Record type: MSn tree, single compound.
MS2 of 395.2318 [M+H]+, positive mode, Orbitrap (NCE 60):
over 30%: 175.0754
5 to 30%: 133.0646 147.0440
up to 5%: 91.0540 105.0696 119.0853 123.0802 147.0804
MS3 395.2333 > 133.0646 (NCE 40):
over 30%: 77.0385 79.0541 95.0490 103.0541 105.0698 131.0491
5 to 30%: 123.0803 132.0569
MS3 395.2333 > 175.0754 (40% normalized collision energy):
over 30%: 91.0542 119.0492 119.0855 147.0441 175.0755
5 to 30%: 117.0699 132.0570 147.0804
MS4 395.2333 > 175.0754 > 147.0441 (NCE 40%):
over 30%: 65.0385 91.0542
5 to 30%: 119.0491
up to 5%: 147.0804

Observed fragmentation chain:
C24H31N2O3+ -(C15H22N2O2)-> C9H9O+
C24H31N2O3+ -(C13H20N2O)-> C11H11O2+ -(C2H4)-> C9H7O2+
{"formula": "C24H30N2O3", "class": "1-benzopyrans", "smiles": "C(=O)(c1cc(C)cc(C)c1)N(NC(=O)c1ccc2c(c1C)CCCO2)C(C)(C)C", "name": "chromafenozide"}
